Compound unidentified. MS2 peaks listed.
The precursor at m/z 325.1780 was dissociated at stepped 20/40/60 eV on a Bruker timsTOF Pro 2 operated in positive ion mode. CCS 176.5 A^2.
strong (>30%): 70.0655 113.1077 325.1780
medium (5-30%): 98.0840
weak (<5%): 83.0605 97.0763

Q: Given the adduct [M+H]+, what is the neutral mass? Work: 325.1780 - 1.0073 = 324.1707 Da.
Of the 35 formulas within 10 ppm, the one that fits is C17H20N6O (+2.7 ppm, RDBE 11).
Interpretation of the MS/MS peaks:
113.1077 C6H13N2+, loss of C11H8N4O
98.0840 C5H10N2+, loss of C12H11N4O
70.0655 C4H8N+, loss of C13H13N5O
The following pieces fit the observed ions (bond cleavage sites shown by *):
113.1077 *CN1CCN(C)CC1
98.0840 *N1CCN(C)CC1
The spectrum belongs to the C17H20N6O compound C1CN(CC(=O)Nc2c(C#N)cnn2-c2ccccc2)CCN1C.
